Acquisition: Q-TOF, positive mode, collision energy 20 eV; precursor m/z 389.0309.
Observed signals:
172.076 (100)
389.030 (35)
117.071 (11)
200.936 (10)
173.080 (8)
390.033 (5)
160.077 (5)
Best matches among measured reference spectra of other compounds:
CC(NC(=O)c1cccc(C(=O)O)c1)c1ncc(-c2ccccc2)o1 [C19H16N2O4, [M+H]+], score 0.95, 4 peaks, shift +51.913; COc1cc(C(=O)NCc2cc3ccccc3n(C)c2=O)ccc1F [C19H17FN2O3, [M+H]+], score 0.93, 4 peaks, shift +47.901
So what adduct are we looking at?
[M+H]+
State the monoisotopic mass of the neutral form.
388.0223
Which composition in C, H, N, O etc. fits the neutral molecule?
C18H14BrFN2O2
Annotated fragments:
200.936 C7H3BrFO+
Predicted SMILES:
Cc1ccc(-c2cnc(CNC(=O)c3cc(F)ccc3Br)o2)cc1
